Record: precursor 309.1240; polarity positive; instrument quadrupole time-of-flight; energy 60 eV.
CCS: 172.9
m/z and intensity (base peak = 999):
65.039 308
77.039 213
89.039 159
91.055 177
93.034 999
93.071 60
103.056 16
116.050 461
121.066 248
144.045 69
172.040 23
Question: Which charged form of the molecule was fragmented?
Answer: [M+H-H2O]+
Question: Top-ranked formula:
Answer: C18H18N2O4
Question: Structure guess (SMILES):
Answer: C1(NC(=O)c2coc(-c3ccccc3)n2)C2CCC(C2)C1C(=O)O
